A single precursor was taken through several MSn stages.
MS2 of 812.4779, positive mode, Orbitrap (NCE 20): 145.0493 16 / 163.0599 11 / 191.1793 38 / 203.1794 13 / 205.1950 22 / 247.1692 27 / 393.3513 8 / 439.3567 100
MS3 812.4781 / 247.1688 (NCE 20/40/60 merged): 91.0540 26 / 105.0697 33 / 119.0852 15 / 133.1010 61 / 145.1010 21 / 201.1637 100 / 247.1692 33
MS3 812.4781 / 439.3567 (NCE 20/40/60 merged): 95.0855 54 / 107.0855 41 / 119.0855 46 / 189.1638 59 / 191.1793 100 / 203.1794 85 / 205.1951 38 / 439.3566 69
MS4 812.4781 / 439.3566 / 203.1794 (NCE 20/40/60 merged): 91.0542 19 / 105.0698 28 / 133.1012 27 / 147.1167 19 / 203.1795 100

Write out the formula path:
C42H70NO14+, minus C26H47NO12 gives C16H23O2+
C42H70NO14+, minus C12H23NO12 gives C30H47O2+, minus C15H24O2 gives C15H23+
By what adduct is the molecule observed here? [M+NH4]+
What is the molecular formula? C42H66O14
What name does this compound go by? Zingibroside R1
Write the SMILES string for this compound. CC1(C)CCC2(C(=O)O)CCC3(C)C(=CCC4C5(C)CCC(OC6OC(C(=O)O)C(O)C(O)C6OC6OC(CO)C(O)C(O)C6O)C(C)(C)C5CCC43C)C2C1
Typical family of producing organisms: Araliaceae
